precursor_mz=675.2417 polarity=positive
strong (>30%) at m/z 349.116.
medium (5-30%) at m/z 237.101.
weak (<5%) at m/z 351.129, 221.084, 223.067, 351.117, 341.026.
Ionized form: [2M+Na]+
Deduce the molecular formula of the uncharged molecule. C18H18N2O4
Major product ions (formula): 349.116 C18H18N2NaO4+; 237.101 C15H13N2O+
Which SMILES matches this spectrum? O=c1c(NC(=O)C2CC2C(=O)O)cccn1Cc1ccc(C)cc1
Which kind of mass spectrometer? Bruker timsTOF Pro 2
Collision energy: 40 eV
CCS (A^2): 238.8
